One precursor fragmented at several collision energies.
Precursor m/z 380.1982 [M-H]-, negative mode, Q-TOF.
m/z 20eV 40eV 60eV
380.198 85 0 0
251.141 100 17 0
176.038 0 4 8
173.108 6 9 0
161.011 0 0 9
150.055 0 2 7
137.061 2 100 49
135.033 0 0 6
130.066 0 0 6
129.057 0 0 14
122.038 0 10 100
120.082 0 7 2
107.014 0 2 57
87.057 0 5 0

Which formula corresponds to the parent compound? C22H27N3O3
Compound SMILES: N(C(=O)N(CC)Cc1ccc2[nH]ccc2c1)C(C)c1ccc(OC)c(OC)c1
